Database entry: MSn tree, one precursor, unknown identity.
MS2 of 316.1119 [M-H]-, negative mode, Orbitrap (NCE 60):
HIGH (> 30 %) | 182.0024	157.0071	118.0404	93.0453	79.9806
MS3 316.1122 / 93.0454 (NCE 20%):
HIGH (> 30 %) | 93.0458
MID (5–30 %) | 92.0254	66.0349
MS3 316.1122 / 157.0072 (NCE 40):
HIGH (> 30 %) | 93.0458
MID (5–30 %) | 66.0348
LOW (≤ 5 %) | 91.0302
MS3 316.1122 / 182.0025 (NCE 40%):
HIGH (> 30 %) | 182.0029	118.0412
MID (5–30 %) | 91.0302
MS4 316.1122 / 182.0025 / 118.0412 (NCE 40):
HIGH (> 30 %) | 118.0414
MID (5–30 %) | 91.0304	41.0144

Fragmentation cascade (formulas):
C16H18N3O2S-, minus C11H13NO2S gives C5H5N2-
C16H18N3O2S-, minus C11H13N gives C5H5N2O2S-
{"formula": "C16H19N3O2S", "smiles": "S(N)(=O)(=O)c1cccnc1NCC1(c2ccccc2)CCC1"}
